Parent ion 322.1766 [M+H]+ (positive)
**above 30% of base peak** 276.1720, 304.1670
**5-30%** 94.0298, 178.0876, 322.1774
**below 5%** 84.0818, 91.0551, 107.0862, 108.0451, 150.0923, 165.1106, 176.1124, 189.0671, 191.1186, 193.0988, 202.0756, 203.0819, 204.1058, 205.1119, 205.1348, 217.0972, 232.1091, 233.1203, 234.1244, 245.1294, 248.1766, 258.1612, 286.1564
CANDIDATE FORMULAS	C9H23N9O2S (-0.7 ppm), C16H23N3O4 (+1.5 ppm), C19H22F3N (-3.5 ppm), C11H24ClN7O2 (+4.1 ppm), C12H19N9O2 (+9.8 ppm); 26 CHNOPSFCl formulas within 10 ppm
FORMULA	C16H23N3O4
SMILES	CC(C)Cc1cc(C(=O)N2CCN(C)C(=O)C2CO)cc(O)n1
NAME	4-[2-hydroxy-6-(2-methylpropyl)pyridine-4-carbonyl]-3-(hydroxymethyl)-1-methylpiperazin-2-one
INSTRUMENT	Bruker timsTOF Pro 2
COLLISION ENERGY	20/40/60 eV combined
CCS	181.9
